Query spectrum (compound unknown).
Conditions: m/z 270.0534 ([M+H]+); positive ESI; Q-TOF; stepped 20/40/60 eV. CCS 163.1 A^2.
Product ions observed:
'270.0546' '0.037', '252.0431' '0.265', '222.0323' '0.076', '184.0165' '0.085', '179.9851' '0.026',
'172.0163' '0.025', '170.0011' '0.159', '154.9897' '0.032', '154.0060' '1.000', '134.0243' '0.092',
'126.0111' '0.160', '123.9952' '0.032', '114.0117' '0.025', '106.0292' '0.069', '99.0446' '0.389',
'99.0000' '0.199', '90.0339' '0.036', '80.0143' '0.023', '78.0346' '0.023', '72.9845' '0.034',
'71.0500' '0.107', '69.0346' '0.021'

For [M+H]+ the neutral molecule weighs 270.0534 - 1.0073 = 269.0461.
Only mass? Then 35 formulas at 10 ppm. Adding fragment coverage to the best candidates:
C12H12ClNO4 +2.4 ppm, 93%
C11H12NO5P +3.0 ppm, 93%
C9H14F2NO2PS +3.8 ppm, 92%
Fragment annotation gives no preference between C12H12ClNO4 and C11H12NO5P; C12H12ClNO4 is the formula (+2.4 ppm, RDBE 7).
Key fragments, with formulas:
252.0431 C12H11ClNO3+, loss of water (H2O)
170.0011 C7H5ClNO2+, loss of C5H8O2
154.0060 C7H5ClNO+, loss of C5H8O3
134.0243 C7H4NO2+, loss of C5H9ClO2
126.0111 C6H5ClN+, loss of C6H8O4
99.0446 C5H7O2+, loss of C7H6ClNO2
71.0500 C4H7O+, loss of C8H6ClNO3
Cleavage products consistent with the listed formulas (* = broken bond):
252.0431 *C(=O)c1cc(NC(=O)C2CCOC2)ccc1Cl
170.0011 *Nc1ccc(Cl)c(C(=O)O)c1
134.0243 *Nc1ccc(*)c(C(=O)O)c1
126.0111 *Nc1ccc(Cl)c(*)c1
Conclusion: 2-chloro-5-(oxolane-3-amido)benzoic acid, C12H12ClNO4, O=C(O)c1cc(NC(=O)C2CCOC2)ccc1Cl.
